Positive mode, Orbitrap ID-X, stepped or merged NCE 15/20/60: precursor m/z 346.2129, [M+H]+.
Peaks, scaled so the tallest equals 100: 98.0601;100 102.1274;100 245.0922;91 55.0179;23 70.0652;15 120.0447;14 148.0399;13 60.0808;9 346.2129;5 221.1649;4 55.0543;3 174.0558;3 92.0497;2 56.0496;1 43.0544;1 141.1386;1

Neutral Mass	345.2052
Precursor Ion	C19H28N3O3+
Fragments	245.0922 C13H13N2O3+, 148.0399 C8H6NO2+, 120.0447 C7H6NO+, 102.1274 C6H16N+, 98.0601 C5H8NO+, 70.0652 C4H8N+, 60.0808 C3H10N+, 55.0179 C3H3O+
Formula	C19H27N3O3
Rdbe	8
Groups	amide; lactam; benzene ring
Smiles	CCCN(C(=O)c1ccccc1NC(=O)C1CCCC(=O)N1)C(C)C
